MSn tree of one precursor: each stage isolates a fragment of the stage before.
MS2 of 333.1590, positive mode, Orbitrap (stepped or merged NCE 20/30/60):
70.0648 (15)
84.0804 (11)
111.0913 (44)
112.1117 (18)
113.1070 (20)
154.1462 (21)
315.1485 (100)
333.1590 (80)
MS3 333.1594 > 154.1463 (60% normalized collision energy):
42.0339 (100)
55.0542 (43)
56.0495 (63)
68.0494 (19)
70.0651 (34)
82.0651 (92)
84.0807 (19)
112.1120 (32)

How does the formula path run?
C13H25N4O4S+ -(C4H7N2O4S)-> C9H18N2+
What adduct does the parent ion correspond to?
[M+H]+
Suggest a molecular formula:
C13H24N4O4S
Annotated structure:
Cc1onc(N)c1S(=O)(=O)N1CCN(CC(C)(C)O)C(C)C1
